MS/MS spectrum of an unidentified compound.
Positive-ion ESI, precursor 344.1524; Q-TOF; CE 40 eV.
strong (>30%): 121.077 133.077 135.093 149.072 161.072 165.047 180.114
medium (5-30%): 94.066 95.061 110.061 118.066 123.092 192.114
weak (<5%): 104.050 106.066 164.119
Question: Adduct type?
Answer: [M+H]+
Question: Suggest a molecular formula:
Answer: C17H18FN5O2
Question: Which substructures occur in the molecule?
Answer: lactam, benzene ring, pyrazole, aryl fluoride
Question: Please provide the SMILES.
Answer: CN1C(=O)CC(CNc2nc3cc(F)ccc3o2)C1c1cnn(C)c1
